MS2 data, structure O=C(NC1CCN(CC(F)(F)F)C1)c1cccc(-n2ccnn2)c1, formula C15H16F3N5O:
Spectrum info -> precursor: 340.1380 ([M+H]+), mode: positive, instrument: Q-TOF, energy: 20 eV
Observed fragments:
strong (>30%): 144.045 [C9H6NO+] 340.139 [C15H17F3N5O+]
medium (5-30%): 116.050 152.069 [C6H9F3N+] 312.132
